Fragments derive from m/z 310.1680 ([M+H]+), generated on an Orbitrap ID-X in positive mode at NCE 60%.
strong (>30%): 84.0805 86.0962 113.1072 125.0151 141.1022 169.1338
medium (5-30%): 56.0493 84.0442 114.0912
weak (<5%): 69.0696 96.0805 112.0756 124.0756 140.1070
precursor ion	C16H25ClN3O+
fragments	169.1338 C9H17N2O+; 141.1022 C7H13N2O+; 125.0151 C7H6Cl+; 114.0912 C6H12NO+; 113.1072 C6H13N2+; 86.0962 C5H12N+; 84.0805 C5H10N+; 56.0493 C3H6N+
formula	C16H24ClN3O
smiles	O=C(C(N)CCNCc1ccc(Cl)cc1)N1CCCCC1
